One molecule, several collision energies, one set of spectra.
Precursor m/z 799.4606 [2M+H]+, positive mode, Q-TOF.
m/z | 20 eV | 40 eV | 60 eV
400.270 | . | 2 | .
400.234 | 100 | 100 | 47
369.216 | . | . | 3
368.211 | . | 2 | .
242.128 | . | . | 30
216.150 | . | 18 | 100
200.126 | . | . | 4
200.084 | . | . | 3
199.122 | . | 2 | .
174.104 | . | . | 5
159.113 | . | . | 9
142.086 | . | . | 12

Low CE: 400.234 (C21H30N5O3+) most intense. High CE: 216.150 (C13H18N3+) most intense.
1. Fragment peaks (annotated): 400.234 C21H30N5O3+, 242.128 C14H16N3O+, 216.150 C13H18N3+, 142.086 C7H12NO2+
2. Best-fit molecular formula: C21H29N5O3
3. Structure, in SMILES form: COC(=O)N1CCC(NC(=O)Nc2cnn(-c3ccccc3C)c2C(C)C)CC1
